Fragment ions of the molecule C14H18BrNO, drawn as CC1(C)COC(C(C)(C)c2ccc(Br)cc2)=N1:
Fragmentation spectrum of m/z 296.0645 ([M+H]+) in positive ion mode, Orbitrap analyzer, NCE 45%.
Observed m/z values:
# abundant, 30-100%
196.9958 [C9H10Br+] / 296.0647 [C14H19BrNO+]
# less abundant, 5-30%
55.0540 [C4H7+] / 72.0805 [C4H10N+] / 100.0753 [C5H10NO+] / 118.0773 [C9H10+] / 168.9645 / 242.0174 [C10H13BrNO+]
